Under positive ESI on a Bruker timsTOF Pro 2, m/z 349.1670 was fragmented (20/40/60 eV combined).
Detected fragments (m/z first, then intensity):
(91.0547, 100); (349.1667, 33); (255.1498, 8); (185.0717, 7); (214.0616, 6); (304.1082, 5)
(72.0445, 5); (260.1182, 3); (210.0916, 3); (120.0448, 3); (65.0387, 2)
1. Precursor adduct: [M+H]+
2. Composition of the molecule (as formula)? C20H20N4O2
3. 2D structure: CN(C)C(=O)c1ccc(NC(=O)c2cnn(Cc3ccccc3)c2)cc1
